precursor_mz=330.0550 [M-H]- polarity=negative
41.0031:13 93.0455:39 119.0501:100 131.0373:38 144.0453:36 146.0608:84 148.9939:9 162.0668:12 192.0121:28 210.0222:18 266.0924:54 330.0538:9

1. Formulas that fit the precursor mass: C18H9F4NO (+0.8 ppm), C15H13N3O4S (-1.2 ppm), C10H14ClN7O2S (+1.4 ppm), C9H12F3N3O7 (-1.4 ppm), C8H16ClFN5O4P (+3.1 ppm); 41 CHNOPSFCl formulas within 5 ppm
2. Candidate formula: C15H13N3O4S
3. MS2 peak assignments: 266.0924 C15H12N3O2-; 146.0608 C9H8NO-; 119.0501 C8H7O-
4. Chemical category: Benzothiazines
5. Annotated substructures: amide, sulfonamide, benzene ring, pyridine
6. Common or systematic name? piroxicam
7. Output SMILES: c1cccc2c1C(O)=C(C(=O)Nc1ccccn1)N(C)S2(=O)=O
8. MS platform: Orbitrap ID-X, MSn scans merged into one pseudo-MS2
9. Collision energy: NCE 20/30/40/60 merged
